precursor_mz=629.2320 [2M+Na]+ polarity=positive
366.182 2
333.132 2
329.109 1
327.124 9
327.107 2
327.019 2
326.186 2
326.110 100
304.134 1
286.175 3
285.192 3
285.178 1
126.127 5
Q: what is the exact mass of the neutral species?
303.1219
Provide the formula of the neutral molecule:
C15H17N3O4
Assigned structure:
Cc1ccc(C2COCCN2C(=O)c2ccc(=O)n(C)n2)o1
Instrument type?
Bruker timsTOF Pro 2
Which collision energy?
40 eV
CCS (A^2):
247.4
